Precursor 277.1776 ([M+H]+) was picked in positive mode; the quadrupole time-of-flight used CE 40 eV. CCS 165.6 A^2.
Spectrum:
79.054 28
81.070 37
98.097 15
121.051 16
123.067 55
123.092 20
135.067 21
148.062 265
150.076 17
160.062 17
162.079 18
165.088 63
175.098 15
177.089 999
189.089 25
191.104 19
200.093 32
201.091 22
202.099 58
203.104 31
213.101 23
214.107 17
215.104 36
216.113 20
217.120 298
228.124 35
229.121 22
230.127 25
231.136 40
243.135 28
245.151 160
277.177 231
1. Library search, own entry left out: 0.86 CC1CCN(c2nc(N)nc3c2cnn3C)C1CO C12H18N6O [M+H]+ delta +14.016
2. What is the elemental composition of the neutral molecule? C13H20N6O
3. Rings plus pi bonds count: 7
4. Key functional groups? methoxy, pyrrolidine, pyrazole, pyrimidine
5. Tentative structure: COCC1(C)CCN(c2nc(N)nc3c2cnn3C)C1
6. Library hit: 4-[3-(methoxymethyl)-3-methylpyrrolidin-1-yl]-1-methyl-1H-pyrazolo[3,4-d]pyrimidin-6-amine
